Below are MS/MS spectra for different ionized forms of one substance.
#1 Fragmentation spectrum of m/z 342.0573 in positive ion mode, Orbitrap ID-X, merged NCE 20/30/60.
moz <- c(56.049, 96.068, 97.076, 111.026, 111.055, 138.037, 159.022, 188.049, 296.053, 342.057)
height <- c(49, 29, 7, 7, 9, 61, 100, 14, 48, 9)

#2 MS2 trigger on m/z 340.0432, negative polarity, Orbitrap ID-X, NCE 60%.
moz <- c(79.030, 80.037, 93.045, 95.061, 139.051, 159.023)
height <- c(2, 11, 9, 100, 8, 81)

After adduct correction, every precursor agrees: 341.0500 from 342.0573 as [M+H]+, 341.0505 from 340.0432 as [M-H]-.
- What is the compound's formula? C13H15N3O4S2
- Assign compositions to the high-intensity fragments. from the [M+H]+ precursor, 296.053 C12H14N3O2S2+; 159.022 C5H7N2O2S+; 138.037 C7H8NS+; 96.068 C5H8N2+; 56.049 C3H6N+
- Translate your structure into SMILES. Cc1c(S(=O)(=O)N2CCc3sccc3C2C(=O)O)cnn1C
- State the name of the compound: 5-[(1,5-dimethyl-1H-pyrazol-4-yl)sulfonyl]-4H,5H,6H,7H-thieno[3,2-c]pyridine-4-carboxylic acid
